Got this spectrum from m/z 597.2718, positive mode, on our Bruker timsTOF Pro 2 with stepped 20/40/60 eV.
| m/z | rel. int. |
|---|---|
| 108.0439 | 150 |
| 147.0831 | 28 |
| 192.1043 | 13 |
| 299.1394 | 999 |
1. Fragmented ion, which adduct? [2M+H]+
2. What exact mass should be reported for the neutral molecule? 298.1317
3. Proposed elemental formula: C17H18N2O3
4. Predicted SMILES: COc1ccc2c(c1)C(C(=O)NCc1ccc(O)nc1)CC2
